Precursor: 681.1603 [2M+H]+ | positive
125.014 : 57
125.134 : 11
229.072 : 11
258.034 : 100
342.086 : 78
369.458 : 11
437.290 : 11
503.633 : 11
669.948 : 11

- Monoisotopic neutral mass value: 340.0761
- Which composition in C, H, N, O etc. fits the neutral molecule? C14H17ClN4O2S
- SMILES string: Cc1cccc(Cl)c1S(=O)(=O)N1CCCC1c1nncn1C
- Which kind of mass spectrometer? Bruker timsTOF Pro 2
- Which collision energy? 60 eV
- CCS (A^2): 242.1
